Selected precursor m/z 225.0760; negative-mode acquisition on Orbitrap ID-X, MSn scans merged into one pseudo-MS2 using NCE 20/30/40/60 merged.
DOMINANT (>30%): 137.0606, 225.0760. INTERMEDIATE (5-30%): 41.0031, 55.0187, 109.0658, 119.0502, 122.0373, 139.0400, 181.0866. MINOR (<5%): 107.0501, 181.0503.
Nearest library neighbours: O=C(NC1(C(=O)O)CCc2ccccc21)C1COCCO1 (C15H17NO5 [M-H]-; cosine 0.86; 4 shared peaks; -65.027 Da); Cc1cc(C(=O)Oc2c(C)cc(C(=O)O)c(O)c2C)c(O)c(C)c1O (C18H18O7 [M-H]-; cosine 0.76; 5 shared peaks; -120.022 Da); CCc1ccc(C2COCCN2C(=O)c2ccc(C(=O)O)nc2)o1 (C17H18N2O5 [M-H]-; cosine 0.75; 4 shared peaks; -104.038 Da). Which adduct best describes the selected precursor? [M-H]-. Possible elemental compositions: C6H15ClN4O3 (0.0 ppm), C12H15FOS (+2.3 ppm), C9H16F2O2S (-2.8 ppm), C11H14O5 (-3.7 ppm); 5 CHNOPSFCl formulas within 5 ppm. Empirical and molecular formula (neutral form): C11H14O5. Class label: Pyrans / Pyranones and derivatives. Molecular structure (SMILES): Cc1c(O)c2c(oc1=O)C(C)(O)C(C)OC2. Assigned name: 4,8-Dihydroxy-3,7,8-trimethyl-5,7-dihydropyrano(4,3-b)pyran-2-one.
